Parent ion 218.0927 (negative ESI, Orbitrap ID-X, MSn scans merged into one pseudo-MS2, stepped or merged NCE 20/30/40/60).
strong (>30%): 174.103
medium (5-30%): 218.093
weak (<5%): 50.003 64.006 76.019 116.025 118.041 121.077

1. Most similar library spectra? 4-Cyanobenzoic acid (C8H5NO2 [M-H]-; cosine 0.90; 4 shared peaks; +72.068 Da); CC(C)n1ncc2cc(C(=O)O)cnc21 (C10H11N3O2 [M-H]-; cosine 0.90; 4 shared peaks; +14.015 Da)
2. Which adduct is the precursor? [M-H]-
3. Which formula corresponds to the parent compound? C11H13N3O2
4. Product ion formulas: 174.103 C10H12N3-, 118.041 C6H4N3-
5. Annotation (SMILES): n1(CC(C)C)ncc2cc(C(=O)O)cnc21
